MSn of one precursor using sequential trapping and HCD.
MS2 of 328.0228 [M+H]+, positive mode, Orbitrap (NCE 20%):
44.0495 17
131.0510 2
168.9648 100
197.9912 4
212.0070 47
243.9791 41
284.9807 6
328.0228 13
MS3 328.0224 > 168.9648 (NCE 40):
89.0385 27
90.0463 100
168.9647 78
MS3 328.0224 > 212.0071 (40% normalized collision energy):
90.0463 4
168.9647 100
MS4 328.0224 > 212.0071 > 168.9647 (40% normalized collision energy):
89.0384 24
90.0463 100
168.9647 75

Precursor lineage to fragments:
C11H15BrN5S+ -(C4H9N5S)-> C7H6Br+
C11H15BrN5S+ -(C2H4N4S)-> C9H11BrN+ -(C2H5N)-> C7H6Br+
Question: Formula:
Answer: C11H14BrN5S
Question: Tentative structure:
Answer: Cn1nnnc1SCCNCc1ccc(Br)cc1
